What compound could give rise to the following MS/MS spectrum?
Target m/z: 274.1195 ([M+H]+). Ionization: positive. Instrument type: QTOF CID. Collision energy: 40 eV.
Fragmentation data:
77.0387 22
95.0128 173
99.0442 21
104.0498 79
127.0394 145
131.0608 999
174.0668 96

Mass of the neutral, [M+H]+ basis: 274.1195 - 1.0073 = 273.1122 Da
Got 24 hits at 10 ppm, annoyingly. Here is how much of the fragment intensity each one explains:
C12H20NO4P -2.8 ppm, 100%
C14H15N3O3 +3.2 ppm, 100%
C13H20ClNO3 -3.5 ppm, 95%
C8H16N7O2P +7.0 ppm, 100%
Rather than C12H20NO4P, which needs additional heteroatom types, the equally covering C14H15N3O3 is selected (+3.2 ppm, RDBE 9).
Top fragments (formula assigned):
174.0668 C9H8N3O+, loss of C5H8O2
131.0608 C8H7N2+, loss of C6H9NO3
127.0394 C6H7O3+, loss of C8H9N3
95.0128 C5H3O2+, loss of C9H13N3O
Fragment-to-structure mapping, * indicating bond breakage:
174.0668 *C(=O)NCc1nc2ccccc2[nH]1
131.0608 *Cc1nc2ccccc2[nH]1
127.0394 *C(=O)C1(C(=O)OC)CC1
95.0128 *C(=O)C1(C(*)=O)CC1
Final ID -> COC(=O)C1(C(=O)NCc2nc3ccccc3[nH]2)CC1 | C14H15N3O3
